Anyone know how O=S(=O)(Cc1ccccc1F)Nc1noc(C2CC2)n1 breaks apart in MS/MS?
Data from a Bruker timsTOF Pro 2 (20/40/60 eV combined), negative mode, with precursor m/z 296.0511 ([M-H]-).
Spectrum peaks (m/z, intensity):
(63.962 7), (109.046 73), (123.044 16), (173.008 100), (213.013 17), (296.051 60)
CCS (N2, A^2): 166.2
